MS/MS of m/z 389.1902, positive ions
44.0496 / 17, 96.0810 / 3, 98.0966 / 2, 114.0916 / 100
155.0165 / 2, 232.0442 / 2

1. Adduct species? [M+H]+
2. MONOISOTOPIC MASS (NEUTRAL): 388.1821
3. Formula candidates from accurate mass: C17H31ClF2O5 (+0.3 ppm), C21H28N2O3S (+2.2 ppm), C11H29FN8O2S2 (-2.5 ppm), C18H32ClF3OS (+3.8 ppm); 50 CHNOPSFCl formulas within 5 ppm
4. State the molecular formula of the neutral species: C21H28N2O3S
5. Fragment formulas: 114.0916 C6H12NO+; 96.0810 C6H10N+; 44.0496 C2H6N+
6. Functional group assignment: alcohol, tertiary amine, sulfonamide, benzene ring, piperidine
7. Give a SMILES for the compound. Cc1ccc(S(=O)(=O)NC(CCN2CCC(O)CC2)c2ccccc2)cc1
8. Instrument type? Orbitrap ID-X
9. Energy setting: NCE 45%
